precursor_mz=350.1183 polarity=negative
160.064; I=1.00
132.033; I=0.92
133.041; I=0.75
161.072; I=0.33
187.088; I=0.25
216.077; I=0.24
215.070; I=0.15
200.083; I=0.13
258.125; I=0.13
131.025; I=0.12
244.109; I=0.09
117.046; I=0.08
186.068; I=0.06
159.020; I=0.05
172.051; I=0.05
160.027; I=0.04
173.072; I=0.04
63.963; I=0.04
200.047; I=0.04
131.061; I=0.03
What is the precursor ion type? [M-H]-. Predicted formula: C16H21N3O4S. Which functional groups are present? amide; sulfone; benzene ring; imidazole. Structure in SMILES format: CCn1c(=O)[nH]c2ccc(C(=O)N3CC(C)S(=O)(=O)C(C)C3)cc21. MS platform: Bruker timsTOF Pro 2. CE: 60 eV. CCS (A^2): 185.7.
